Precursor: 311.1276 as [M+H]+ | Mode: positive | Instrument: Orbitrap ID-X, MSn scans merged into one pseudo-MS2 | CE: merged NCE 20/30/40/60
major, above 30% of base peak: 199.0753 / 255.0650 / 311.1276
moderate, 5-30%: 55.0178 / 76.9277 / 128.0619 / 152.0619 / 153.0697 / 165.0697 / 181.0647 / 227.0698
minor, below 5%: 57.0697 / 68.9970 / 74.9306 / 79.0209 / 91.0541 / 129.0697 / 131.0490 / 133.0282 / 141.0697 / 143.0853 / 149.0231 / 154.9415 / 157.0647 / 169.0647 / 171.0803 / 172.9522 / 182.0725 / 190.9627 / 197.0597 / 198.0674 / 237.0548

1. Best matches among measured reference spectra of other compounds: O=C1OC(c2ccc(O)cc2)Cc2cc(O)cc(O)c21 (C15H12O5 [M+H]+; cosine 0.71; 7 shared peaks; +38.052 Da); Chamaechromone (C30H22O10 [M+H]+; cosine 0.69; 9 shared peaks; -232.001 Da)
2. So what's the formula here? C19H18O4
3. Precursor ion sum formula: C19H19O4+
4. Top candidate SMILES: CCCCOc1ccc(-c2cc3ccc(O)cc3oc2=O)cc1
